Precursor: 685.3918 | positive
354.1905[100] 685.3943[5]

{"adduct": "[2M+Na]+", "formula": "C17H25N5O2", "instrument": "Bruker timsTOF Pro 2", "collision_energy": "20 eV", "ccs": "261.8"}
